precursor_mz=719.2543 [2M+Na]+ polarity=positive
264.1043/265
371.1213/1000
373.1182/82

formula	C15H22F2N2O3S
precursor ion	C30H44F4N4NaO6S2+
instrument	Bruker timsTOF Pro 2
collision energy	60 eV
ccs	254.7
